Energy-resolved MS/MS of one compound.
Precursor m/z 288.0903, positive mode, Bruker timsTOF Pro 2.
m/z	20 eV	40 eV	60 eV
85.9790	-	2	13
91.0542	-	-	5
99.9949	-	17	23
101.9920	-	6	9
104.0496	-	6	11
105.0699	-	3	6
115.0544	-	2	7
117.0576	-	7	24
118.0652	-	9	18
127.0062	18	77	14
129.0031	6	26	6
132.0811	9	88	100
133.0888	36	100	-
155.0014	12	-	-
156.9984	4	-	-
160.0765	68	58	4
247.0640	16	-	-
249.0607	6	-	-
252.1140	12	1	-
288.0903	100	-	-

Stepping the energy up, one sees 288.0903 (C15H15ClN3O+) lose its lead to 132.0811 (C9H10N+).
1. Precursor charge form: [M+H]+
2. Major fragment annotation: 252.1140 C15H14N3O+, 160.0765 C10H10NO+, 155.0014 C6H4ClN2O+, 133.0888 C9H11N+, 132.0811 C9H10N+, 127.0062 C5H4ClN2+, 118.0652 C8H8N+, 117.0576 C8H7N+
3. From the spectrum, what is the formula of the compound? C15H14ClN3O
4. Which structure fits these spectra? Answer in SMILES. Cc1ncc(Cl)c(C(=O)N2CCCc3ccccc32)n1
